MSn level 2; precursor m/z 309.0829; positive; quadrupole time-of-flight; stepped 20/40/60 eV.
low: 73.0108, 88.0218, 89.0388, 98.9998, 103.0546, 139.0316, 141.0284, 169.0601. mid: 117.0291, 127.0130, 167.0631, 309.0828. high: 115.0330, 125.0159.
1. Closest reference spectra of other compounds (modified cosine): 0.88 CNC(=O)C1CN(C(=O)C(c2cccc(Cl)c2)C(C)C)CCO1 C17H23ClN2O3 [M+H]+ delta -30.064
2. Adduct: [M+H]+
3. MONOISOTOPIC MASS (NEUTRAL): 308.0750
4. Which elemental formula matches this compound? C15H17ClN2OS
5. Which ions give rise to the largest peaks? 167.0631 C8H11N2S+, 125.0159 C7H6Cl+, 115.0330 C4H7N2S+, 89.0388 C7H5+
6. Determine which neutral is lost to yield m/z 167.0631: C7H7ClO
7. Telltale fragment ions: 125.0159 = chlorobenzyl
8. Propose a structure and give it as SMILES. Cc1csc(NC(=O)C(c2ccc(Cl)cc2)C(C)C)n1
